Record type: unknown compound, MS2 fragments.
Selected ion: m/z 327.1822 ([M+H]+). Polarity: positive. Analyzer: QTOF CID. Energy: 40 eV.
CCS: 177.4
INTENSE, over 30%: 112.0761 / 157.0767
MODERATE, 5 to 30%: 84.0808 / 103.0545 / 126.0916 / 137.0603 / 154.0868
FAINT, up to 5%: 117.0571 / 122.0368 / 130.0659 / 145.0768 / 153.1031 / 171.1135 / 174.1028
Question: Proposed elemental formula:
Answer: C18H22N4O2
Question: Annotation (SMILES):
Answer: CC(=O)N1CCCC(C(=O)NCc2ncc(-c3ccccc3)[nH]2)C1
Question: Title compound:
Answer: 1-acetyl-N-[(5-phenyl-1H-imidazol-2-yl)methyl]piperidine-3-carboxamide
